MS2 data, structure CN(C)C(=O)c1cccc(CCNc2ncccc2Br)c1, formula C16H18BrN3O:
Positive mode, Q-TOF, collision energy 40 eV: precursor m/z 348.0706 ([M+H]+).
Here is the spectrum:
strong (>30%): 131.0499 [C9H7O+]
medium (5-30%): 103.0552 [C8H7+] 303.0131 [C14H12BrN2O+] 133.0658 [C9H9O+] 184.9713 [C6H6BrN2+]
weak (<5%): 169.0893 176.1078 [C11H14NO+] 77.0395 [C6H5+] 285.0018 [C14H10BrN2+] 275.0191 [C13H12BrN2+] 105.0711 [C8H9+]
